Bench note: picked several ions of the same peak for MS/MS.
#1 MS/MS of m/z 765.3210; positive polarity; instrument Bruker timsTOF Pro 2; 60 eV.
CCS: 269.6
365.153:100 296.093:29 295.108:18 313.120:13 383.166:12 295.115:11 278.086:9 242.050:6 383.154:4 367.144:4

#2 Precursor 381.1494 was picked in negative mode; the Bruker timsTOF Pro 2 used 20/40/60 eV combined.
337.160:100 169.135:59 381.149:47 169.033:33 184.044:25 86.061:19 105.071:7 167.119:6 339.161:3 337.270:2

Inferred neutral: 382.1569 from 765.3210 as [2M+H]+, 382.1567 from 381.1494 as [M-H]-
Q: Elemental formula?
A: C18H26N2O5S
Q: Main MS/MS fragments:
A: from the [2M+H]+ precursor, 365.153 C18H25N2O4S+, 313.120 C14H21N2O4S+
Q: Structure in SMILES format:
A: c1(C)ccc(S(=O)(=O)N2CCCC(NC(=O)C(C)C)C2)c(C)c1C(=O)O
